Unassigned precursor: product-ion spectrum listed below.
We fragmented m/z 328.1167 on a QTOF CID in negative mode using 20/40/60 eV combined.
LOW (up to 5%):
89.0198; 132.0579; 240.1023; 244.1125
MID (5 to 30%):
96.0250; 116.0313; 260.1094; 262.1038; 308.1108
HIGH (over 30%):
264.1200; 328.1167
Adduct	[M-H]-
Formula	C16H18F3NO3
Name	(3S,4S)-1-[2-(2,3-dihydro-1-benzofuran-5-yl)ethyl]-4-(trifluoromethyl)pyrrolidine-3-carboxylic acid
Smiles	O=C(O)C1CN(CCc2ccc3c(c2)CCO3)CC1C(F)(F)F
